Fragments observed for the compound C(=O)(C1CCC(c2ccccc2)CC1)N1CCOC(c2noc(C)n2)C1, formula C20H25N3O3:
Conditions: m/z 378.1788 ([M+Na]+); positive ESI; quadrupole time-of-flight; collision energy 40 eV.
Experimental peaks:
81.0713 356
91.0547 999
104.0513 501
205.0982 69
378.1829 527
